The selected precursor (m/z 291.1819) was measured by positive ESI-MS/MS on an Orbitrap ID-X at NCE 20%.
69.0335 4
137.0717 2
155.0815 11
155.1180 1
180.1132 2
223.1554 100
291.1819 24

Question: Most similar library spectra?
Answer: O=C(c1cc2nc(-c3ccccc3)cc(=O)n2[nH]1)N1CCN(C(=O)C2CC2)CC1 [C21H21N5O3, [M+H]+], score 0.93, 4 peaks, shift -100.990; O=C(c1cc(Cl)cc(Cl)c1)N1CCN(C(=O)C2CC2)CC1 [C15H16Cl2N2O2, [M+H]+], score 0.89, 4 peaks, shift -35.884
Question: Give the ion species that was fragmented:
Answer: [M+H]+
Question: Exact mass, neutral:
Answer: 290.1743
Question: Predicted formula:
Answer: C15H22N4O2
Question: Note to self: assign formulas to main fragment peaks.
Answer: 223.1554 C11H19N4O+, 155.0815 C7H11N2O2+, 69.0335 C4H5O+
Question: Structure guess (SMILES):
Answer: CC(C)c1cc(C(=O)N2CCN(C(=O)C3CC3)CC2)n[nH]1
